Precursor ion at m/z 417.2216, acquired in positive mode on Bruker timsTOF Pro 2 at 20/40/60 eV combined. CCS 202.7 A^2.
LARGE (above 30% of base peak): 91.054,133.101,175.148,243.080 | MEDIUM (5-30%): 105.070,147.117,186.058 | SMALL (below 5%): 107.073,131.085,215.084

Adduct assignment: [M+H]+
Which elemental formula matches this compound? C23H32N2O3S
Fragment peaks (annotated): 186.058 C8H12NO2S+; 175.148 C13H19+; 147.117 C11H15+; 133.101 C10H13+; 107.073 C7H9N+; 105.070 C8H9+; 91.054 C7H7+
Annotated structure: Cc1ccc(S(C)(=O)=O)cc1NC(=O)CNC(c1ccc(C(C)C)cc1)C(C)C
